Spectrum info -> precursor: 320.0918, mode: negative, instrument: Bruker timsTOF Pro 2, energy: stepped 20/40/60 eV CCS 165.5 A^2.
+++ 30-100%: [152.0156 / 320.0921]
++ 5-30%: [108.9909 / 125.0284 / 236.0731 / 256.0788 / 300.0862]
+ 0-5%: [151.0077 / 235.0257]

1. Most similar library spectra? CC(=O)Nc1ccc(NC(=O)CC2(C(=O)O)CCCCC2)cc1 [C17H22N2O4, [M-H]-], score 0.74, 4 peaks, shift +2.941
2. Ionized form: [M-H]-
3. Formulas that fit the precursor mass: C14H15F4NO3 (+0.8 ppm), C14H24ClNOS2 (+0.9 ppm), C9H13F2N7O4 (-2.0 ppm), C20H13F2NO (+8.0 ppm); 61 CHNOPSFCl formulas within 10 ppm
4. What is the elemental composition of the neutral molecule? C14H15F4NO3
5. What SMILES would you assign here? O=C(CC(F)(F)F)Nc1cc(F)ccc1OCC1CCCO1
6. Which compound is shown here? 3,3,3-trifluoro-N-{5-fluoro-2-[(oxolan-2-yl)methoxy]phenyl}propanamide
